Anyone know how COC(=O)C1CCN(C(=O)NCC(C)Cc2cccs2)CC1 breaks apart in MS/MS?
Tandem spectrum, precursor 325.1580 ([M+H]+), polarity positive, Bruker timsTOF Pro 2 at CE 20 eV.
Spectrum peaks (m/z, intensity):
strong (>30%): 144.103 [C7H14NO2+] 170.082 [C8H12NO3+] 325.159 [C16H25N2O3S+]
medium (5-30%): 112.077 [C6H10NO+] 142.087 [C7H12NO2+]
